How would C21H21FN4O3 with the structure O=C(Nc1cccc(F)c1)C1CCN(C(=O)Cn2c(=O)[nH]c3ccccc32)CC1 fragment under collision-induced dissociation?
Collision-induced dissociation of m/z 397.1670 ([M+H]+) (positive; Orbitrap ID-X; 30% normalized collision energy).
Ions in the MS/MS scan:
84.0806 ... 0.05 C5H10N+ | 112.0756 ... 1.00 C6H10NO+ | 147.0552 ... 0.94 C8H7N2O+ | 175.0502 ... 0.21 C9H7N2O2+ | 223.1242 ... 0.76 C12H16FN2O+
